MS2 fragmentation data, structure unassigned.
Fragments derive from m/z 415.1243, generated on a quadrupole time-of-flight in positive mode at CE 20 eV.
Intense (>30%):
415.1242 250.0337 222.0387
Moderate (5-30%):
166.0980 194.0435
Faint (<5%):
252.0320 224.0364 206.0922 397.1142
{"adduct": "[M+H]+", "formula": "C20H19FN4O3S", "smiles": "Cc1sc(=O)n(CC(=O)Nc2cc(C(=O)N(C)C)ccn2)c1-c1ccc(F)cc1"}
